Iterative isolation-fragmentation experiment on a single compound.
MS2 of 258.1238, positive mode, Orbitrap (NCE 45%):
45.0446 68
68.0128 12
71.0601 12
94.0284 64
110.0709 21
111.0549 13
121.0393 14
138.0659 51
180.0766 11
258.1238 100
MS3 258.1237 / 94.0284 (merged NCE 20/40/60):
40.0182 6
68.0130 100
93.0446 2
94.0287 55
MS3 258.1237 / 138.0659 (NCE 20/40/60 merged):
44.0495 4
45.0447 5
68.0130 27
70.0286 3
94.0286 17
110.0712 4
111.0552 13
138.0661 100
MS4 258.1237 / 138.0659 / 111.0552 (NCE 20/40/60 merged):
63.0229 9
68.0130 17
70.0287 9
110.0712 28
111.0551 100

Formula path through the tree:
C14H16N3O2+, minus C8H8O gives C6H8N3O+, minus CHN gives C5H7N2O+
Q: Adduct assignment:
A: [M+H]+
Q: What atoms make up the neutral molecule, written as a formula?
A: C14H15N3O2
Q: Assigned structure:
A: [nH]1cnc(N2CCOC(c3ccccc3)C2)cc1=O
